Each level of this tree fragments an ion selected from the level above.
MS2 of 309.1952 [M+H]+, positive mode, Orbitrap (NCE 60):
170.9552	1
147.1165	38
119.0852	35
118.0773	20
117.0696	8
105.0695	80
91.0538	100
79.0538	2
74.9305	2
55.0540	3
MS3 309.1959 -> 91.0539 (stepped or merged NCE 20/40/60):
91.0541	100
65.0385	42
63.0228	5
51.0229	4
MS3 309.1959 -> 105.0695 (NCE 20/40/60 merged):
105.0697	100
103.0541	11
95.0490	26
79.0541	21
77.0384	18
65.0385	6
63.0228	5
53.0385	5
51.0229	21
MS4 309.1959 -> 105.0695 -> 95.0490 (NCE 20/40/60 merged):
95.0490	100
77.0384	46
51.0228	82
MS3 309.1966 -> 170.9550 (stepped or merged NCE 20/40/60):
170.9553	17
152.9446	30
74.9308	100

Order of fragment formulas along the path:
C20H25N2O+ -(C13H18N2O)-> C7H7+
C20H25N2O+ -(C12H16N2O)-> C8H9+
formula: C20H24N2O
smiles: CCC(C)c1ccc(Cn2c(C(C)O)nc3ccccc32)cc1
